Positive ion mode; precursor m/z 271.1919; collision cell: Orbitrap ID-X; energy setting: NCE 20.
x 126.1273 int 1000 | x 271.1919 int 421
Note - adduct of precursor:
[M+H]+
Elemental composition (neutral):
C16H22N4
Identify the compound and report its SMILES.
CCN1CCC(CNc2ncnc3ccccc23)CC1
